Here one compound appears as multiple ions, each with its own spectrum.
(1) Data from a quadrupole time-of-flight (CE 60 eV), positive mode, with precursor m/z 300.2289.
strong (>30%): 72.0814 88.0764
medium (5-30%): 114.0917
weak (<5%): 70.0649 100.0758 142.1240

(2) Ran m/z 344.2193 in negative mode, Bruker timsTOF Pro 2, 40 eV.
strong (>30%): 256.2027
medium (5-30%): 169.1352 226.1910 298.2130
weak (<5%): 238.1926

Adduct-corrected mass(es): 299.2216 from 300.2289 as [M+H]+; 299.2211 from 344.2193 as [M+HCOO]-.
Formula: C15H29N3O3
Fragments: from the [M+HCOO]- precursor, 298.2130 C15H28N3O3-, 256.2027 C13H26N3O2-, 238.1926 C13H24N3O-, 226.1910 C12H24N3O-, 169.1352 C9H17N2O-
Smiles: CC(=O)NC(C(=O)NCC(C)(C)N1CCOCC1)C(C)C
Name: 2-acetamido-3-methyl-N-[2-methyl-2-(morpholin-4-yl)propyl]butanamide
